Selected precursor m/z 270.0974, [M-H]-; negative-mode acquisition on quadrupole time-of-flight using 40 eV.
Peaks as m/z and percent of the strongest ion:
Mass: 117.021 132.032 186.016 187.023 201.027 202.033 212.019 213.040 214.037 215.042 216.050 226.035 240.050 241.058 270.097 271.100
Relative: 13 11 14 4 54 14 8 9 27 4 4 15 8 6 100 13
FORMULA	C11H12F3N5
GROUPS	aniline nitrogen; piperidine; imidazole; pyrimidine; trifluoromethyl
SMILES	n1c(C(F)(F)F)nc(N2CCCCC2)c2[nH]cnc12
